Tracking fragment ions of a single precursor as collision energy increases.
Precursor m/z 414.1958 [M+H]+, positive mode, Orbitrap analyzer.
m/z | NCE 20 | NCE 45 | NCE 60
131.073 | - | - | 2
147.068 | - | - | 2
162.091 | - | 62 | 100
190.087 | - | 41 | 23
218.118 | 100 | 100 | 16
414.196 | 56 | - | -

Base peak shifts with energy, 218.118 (C13H16NO2+) first, then 162.091 (C10H12NO+) at the top of the ramp.
Fragments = 218.118 C13H16NO2+; 190.087 C11H12NO2+; 162.091 C10H12NO+
Formula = C23H28ClN3O2
Smiles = COc1cccc2c1CCC(=O)N2CCCN1CCN(c2cccc(Cl)c2)CC1
